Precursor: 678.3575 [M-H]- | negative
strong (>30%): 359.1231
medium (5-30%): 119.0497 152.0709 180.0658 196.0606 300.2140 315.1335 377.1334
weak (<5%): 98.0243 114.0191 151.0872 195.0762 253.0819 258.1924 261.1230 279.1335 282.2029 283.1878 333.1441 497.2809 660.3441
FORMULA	C30H49N9O9
CLASS	Organic acids and derivatives > Carboxylic acids and derivatives > Amino acids, peptides, and analogues
NAME	Thymopentin
SMILES	CC(C)C(NC(=O)C(CC(=O)O)NC(=O)C(CCCCN)NC(=O)C(N)CCCN=C(N)N)C(=O)NC(Cc1ccc(O)cc1)C(=O)O
INSTRUMENT	Orbitrap ID-X
COLLISION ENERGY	NCE 30%
